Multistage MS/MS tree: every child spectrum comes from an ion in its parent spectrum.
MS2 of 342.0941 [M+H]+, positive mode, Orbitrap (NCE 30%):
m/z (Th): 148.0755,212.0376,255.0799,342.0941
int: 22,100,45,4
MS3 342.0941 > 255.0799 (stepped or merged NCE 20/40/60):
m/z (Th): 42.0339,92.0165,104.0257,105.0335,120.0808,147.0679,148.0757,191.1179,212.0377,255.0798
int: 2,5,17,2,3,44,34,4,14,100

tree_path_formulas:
C14H20N3O3S2+ -(C3H5NS)-> C11H15N2O3S+
Molecular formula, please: C14H19N3O3S2
Give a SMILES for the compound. CCSC1=NCCN1C(=O)c1ccc(S(=O)(=O)N(C)C)cc1
